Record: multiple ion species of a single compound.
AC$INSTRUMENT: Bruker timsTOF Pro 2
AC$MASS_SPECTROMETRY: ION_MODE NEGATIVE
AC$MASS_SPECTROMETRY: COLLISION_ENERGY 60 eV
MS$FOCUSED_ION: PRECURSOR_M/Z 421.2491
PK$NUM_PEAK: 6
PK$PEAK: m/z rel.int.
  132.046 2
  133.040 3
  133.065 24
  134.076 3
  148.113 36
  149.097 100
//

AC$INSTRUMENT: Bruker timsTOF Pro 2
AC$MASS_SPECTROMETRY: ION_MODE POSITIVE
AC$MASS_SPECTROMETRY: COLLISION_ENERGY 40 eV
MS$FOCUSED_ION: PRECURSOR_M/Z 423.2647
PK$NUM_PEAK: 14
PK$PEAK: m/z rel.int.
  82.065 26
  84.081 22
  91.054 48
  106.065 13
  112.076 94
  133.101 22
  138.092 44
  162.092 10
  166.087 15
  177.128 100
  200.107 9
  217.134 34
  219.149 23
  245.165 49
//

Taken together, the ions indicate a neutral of 422.2564 from 421.2491 as [M-H]-; 422.2574 from 423.2647 as [M+H]+.
FORMULA	C26H34N2O3
FRAGMENTS	from the [M+H]+ precursor, 245.165 C15H21N2O+, 177.128 C12H17O+, 138.092 C8H12NO+, 112.076 C6H10NO+, 91.054 C7H7+
SMILES	CC(Oc1cccc(C(C)(C)C)c1)C(=O)N1CCC(C(=O)NCc2ccccc2)CC1
